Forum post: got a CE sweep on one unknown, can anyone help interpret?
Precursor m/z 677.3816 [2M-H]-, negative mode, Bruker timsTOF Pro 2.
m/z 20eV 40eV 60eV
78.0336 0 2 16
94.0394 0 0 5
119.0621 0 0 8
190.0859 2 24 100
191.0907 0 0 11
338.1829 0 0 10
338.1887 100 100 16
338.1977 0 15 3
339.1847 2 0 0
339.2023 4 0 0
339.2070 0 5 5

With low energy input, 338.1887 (C20H24N3O2-) is the prominent product ion; with high energy input, 190.0859 (C11H12NO2-) is.
- Top-ranked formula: C20H25N3O2
- Structural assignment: CC(CCc1ccc(O)cc1)NC(=O)N1CCCC1c1ccncc1
